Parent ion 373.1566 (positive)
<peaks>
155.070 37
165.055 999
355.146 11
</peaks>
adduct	[M+H]+
formula	C20H21FN2O4
fragments	165.055 C9H9O3+
smiles	COc1cc(OC)cc(C(=O)NCC2CC(=O)N(c3ccc(F)cc3)C2)c1
instrument	Orbitrap ID-X
collision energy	30% (normalized)
